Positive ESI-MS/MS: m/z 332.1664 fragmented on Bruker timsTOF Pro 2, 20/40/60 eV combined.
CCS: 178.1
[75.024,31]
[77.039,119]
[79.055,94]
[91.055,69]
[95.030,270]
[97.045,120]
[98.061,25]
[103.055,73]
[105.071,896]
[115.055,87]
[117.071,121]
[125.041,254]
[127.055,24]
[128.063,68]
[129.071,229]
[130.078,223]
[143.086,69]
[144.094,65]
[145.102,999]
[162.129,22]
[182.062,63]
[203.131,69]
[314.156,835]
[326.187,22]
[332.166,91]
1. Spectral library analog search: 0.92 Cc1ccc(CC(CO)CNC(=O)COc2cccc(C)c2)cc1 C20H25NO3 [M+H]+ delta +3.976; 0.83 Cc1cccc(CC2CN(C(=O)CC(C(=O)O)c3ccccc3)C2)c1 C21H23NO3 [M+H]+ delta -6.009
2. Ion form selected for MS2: [M+H]+
3. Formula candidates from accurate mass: C19H22FNO3 (+2.3 ppm), C19H25NO2S (-4.5 ppm), C13H23FN5O2P (+5.4 ppm); 40 CHNOPSFCl formulas within 10 ppm
4. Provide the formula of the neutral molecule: C19H22FNO3
5. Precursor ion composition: C19H23FNO3+
6. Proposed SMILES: Cc1ccc(CC(CO)CNC(=O)COc2ccc(F)cc2)cc1
7. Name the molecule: 2-(4-fluorophenoxy)-N-{3-hydroxy-2-[(4-methylphenyl)methyl]propyl}acetamide
